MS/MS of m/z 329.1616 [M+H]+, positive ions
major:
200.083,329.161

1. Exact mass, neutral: 328.1535
2. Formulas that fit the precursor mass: C17H20N4O3 (+2.4 ppm), C13H28O7S (-3.8 ppm), C14H21F5N2O (-9.4 ppm); 44 CHNOPSFCl formulas within 10 ppm
3. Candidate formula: C17H20N4O3
4. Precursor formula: C17H21N4O3+
5. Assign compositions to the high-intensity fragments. 200.083 C11H10N3O+
6. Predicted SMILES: CC1(C(=O)O)CCN(C(=O)CCc2nncn2-c2ccccc2)C1
7. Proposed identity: 3-methyl-1-[3-(4-phenyl-4H-1,2,4-triazol-3-yl)propanoyl]pyrrolidine-3-carboxylic acid
8. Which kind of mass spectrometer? Bruker timsTOF Pro 2
9. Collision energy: 20 eV
10. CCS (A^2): 178.8
